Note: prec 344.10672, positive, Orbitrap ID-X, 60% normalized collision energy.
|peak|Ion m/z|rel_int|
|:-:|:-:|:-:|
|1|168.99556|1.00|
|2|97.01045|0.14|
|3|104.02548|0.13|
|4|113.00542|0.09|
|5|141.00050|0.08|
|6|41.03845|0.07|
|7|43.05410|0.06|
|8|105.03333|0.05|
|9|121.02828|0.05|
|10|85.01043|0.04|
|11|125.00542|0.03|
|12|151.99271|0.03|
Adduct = [M+H]+
Candidate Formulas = C17H17N3O3S (+1.1 ppm), C17H15ClFN5 (-1.6 ppm), C15H19FNO5P (+2.8 ppm); 39 CHNOPSFCl formulas within 5 ppm
Formula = C17H17N3O3S
Fragments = 168.99556 C7H5O3S+; 141.00050 C6H5O2S+; 113.00542 C5H5OS+; 105.03333 C7H5O+; 104.02548 C7H4O+; 97.01045 C5H5S+; 43.05410 C3H7+; 41.03845 C3H5+
Diagnostic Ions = 105.03333 = benzoyl
Smiles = CCCS(=O)(=O)c1ccccc1C(=O)Nc1nc2ccccc2[nH]1
